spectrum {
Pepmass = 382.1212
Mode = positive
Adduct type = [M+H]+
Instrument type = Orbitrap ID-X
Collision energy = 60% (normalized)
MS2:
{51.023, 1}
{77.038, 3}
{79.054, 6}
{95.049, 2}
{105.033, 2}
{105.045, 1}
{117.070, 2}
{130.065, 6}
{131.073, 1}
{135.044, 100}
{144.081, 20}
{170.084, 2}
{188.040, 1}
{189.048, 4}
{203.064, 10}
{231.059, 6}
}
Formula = C20H19N3O3S
Groups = amide, thioether, benzene ring, imidazole
Smiles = Cc1ccccc1-n1ccnc1SCC(=O)NCc1ccc2c(c1)OCO2
